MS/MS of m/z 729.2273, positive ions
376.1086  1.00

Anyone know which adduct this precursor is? [2M+Na]+. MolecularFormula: C16H17F2N3O4. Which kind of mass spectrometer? Bruker timsTOF Pro 2. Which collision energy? 40 eV. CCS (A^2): 266.7.
